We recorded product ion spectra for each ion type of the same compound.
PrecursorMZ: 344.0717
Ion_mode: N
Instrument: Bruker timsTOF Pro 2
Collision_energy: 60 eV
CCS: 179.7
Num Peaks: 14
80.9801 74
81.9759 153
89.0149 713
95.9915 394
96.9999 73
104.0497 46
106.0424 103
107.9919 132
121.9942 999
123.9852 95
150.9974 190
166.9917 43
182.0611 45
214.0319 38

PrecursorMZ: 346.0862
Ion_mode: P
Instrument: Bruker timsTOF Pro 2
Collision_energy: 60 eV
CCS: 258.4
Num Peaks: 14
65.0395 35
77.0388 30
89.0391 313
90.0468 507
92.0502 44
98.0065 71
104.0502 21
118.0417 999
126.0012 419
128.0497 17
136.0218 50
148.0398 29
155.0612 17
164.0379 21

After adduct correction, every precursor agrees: 345.0790 from 344.0717 as [M-H]-; 345.0789 from 346.0862 as [M+H]+.
{"formula": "C16H15N3O4S", "fragments": "from the [M+H]+ precursor, 136.0218 C7H6NS+; 126.0012 C5H4NOS+; 98.0065 C4H4NS+; 90.0468 C7H6+; 89.0391 C7H5+", "smiles": "C1CC1NC(=O)c1ccsc1NC(=O)c1cc(C)ccc1[N+](=O)[O-]"}
